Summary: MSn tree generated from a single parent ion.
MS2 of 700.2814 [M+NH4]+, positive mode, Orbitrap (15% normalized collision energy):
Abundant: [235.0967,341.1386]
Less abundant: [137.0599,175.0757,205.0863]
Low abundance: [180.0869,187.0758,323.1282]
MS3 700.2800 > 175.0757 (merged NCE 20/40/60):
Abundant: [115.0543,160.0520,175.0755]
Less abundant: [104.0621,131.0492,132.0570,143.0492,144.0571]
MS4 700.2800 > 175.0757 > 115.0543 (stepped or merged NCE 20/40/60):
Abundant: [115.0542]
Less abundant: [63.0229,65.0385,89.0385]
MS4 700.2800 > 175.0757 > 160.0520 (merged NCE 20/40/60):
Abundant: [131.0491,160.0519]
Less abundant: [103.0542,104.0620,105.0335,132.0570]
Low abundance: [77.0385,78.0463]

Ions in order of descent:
C32H46NO16+ -(C21H35NO14)-> C11H11O2+ -(C2H4O2)-> C9H7+
C32H46NO16+ -(C21H35NO14)-> C11H11O2+ -(CH3)-> C10H8O2+
What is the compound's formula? C32H42O16
Biosynthetic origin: Shikimates and Phenylpropanoids / Lignans
Which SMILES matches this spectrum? COc1cc(C2OCC3C(c4ccc(OC5OC(CO)C(O)C(O)C5O)c(OC)c4)OCC23)ccc1OC1OC(CO)C(O)C(O)C1O
Compound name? Pinoresinol diglucoside
Reported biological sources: Eucommia ulmoides, Sedum sarmentosum, Eleutherococcus senticosus
